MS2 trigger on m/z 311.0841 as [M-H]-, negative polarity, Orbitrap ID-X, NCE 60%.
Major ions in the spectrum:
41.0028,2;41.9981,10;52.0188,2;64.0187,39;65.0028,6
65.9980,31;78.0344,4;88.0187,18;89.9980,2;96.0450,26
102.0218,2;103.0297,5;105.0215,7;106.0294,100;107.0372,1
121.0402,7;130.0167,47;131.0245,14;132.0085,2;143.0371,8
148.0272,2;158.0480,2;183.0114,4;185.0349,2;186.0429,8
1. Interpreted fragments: 130.0167 C7H2N2O-, 106.0294 C6H4NO-, 88.0187 C6H2N-
2. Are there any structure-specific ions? 41.9981 = cyanate
3. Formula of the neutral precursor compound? C14H14F2N2O4
4. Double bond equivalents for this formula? 8
5. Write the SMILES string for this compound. C=CCC(C)(NC(=O)c1cc2occ(C(=O)O)c2[nH]1)C(F)F
6. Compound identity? 5-[(1,1-difluoro-2-methylpent-4-en-2-yl)carbamoyl]-4H-furo[3,2-b]pyrrole-3-carboxylic acid
